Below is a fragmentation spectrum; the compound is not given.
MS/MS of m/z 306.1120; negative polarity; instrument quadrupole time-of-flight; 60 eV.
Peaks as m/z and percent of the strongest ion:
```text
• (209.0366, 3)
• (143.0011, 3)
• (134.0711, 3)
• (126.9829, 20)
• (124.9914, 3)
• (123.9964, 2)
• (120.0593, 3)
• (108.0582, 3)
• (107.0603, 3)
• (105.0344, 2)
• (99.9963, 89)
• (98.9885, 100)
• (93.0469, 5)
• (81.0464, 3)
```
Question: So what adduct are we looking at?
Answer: [M-H]-
Question: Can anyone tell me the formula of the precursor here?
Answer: C14H17ClN5O-
Question: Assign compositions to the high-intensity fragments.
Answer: 107.0603 C6H7N2-, 99.9963 C4H3ClN-, 98.9885 C4H2ClN-
Question: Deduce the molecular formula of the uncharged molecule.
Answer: C14H18ClN5O
Question: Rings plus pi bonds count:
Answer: 8
Question: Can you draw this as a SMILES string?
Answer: CN1CCN(C(=O)c2cc(Cl)c[nH]2)CC1c1nccn1C
